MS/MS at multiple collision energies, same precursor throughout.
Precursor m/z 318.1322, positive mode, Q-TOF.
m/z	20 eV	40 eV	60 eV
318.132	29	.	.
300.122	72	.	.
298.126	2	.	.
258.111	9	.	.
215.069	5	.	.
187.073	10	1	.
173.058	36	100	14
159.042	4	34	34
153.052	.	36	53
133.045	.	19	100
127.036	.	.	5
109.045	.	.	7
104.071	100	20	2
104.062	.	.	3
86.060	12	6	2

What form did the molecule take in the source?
[M+H]+
Annotate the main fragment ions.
300.122 C15H17F3NO2+; 173.058 C9H8F3+; 159.042 C8H6F3+; 104.071 C4H10NO2+; 86.060 C4H8NO+
Neutral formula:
C15H18F3NO3
Proposed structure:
CC(CC(=O)N(C)CCC(=O)O)c1cccc(C(F)(F)F)c1
